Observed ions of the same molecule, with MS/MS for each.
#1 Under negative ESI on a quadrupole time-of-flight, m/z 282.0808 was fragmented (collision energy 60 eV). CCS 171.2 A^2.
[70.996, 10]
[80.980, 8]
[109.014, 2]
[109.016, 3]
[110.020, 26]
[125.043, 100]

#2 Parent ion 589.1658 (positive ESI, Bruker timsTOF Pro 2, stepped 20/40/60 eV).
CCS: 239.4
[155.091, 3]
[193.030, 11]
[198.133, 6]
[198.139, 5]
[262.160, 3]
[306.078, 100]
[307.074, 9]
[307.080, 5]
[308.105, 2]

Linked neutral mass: 283.0881 from 282.0808 as [M-H]-, 283.0883 from 589.1658 as [2M+Na]+
1. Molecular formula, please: C13H17NO4S
2. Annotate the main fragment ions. from the [2M+Na]+ precursor, 306.078 C13H17NNaO4S+
3. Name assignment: 4-(5-ethyl-4-methylthiophene-2-carbonyl)morpholine-3-carboxylic acid
4. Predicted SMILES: CCc1sc(C(=O)N2CCOCC2C(=O)O)cc1C
